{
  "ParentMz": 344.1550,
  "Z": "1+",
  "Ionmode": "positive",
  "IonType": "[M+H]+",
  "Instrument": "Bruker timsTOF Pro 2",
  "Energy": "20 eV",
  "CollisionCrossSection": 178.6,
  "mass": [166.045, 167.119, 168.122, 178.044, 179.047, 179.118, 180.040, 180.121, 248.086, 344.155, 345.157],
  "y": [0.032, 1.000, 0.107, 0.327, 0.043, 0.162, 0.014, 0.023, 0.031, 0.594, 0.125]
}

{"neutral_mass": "343.1467", "formula": "C17H21N5OS", "fragments": "248.086 C12H14N3OS+, 179.118 C10H15N2O+, 178.044 C8H8N3S+, 167.119 C9H15N2O+, 166.045 C7H8N3S+", "smiles": "CCn1nccc1C1OCCC1CNc1ncnc2sc(C)cc12", "name": "N-{[(2R,3S)-2-(1-ethyl-1H-pyrazol-5-yl)oxolan-3-yl]methyl}-6-methylthieno[2,3-d]pyrimidin-4-amine"}
